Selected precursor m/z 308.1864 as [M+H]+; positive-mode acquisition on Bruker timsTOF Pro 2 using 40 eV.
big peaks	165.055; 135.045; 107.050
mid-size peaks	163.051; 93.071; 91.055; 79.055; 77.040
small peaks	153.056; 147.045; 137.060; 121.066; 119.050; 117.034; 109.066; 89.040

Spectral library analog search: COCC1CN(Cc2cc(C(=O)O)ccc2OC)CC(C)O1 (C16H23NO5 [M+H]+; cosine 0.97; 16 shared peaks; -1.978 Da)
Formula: C17H25NO4
Proposed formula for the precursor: C17H26NO4+
Exercise: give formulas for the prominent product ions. 165.055 C9H9O3+; 135.045 C8H7O2+; 107.050 C7H7O+; 91.055 C7H7+; 77.040 C6H5+
Do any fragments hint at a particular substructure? 135.045 = methylenedioxybenzyl or methoxybenzoyl; 91.055 = benzyl/tropylium; 77.040 = phenyl
Which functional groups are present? carboxylic acid, methoxy, tertiary amine, benzene ring
Q: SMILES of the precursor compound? C(c1cc(C(=O)O)ccc1OC)N1CCCOC(C(C)C)C1
